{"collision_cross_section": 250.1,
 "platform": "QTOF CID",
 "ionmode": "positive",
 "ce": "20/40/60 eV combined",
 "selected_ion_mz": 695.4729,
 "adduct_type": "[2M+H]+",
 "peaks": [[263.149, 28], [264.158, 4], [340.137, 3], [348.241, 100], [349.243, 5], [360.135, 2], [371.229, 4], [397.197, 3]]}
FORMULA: C18H29N5O2
FRAGMENTS: 348.241 C18H30N5O2+
